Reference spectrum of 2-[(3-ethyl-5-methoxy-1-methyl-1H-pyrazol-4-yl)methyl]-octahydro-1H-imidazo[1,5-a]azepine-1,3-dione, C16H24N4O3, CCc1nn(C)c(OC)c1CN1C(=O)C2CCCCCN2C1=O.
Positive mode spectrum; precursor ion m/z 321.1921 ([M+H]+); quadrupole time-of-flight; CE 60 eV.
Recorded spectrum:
data <- data.frame(mz = c(80.051, 84.045, 93.046, 95.050, 95.062, 96.045, 98.097, 109.077, 110.061, 110.085, 111.056, 123.056, 125.071, 137.072, 138.080, 153.103),
  intensity = c(4, 5, 6, 8, 10, 3, 4, 10, 6, 3, 2, 100, 4, 57, 84, 66),
  label = c("C5H6N+", "C4H6NO+", "C5H5N2+", "C6H7O+", "C5H7N2+", "C5H6NO+", "C6H12N+", "C6H9N2+", "C6H8NO+", "C6H10N2+", "C5H7N2O+", "C6H7N2O+", "C6H9N2O+", "C7H9N2O+", "C7H10N2O+", "C8H13N2O+"))
